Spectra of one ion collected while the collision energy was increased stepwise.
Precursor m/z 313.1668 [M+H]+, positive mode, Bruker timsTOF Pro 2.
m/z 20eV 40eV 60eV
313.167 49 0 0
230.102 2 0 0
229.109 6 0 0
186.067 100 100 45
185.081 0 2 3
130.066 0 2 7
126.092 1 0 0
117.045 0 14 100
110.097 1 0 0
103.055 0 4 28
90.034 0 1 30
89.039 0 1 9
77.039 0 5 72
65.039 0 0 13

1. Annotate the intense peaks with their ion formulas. 186.067 C10H8N3O+, 90.034 C6H4N+, 77.039 C6H5+, 65.039 C5H5+
2. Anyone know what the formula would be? C17H20N4O2
3. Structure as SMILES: Cc1nn(-c2ccccc2)nc1C(=O)N1CCOC2CCCC21
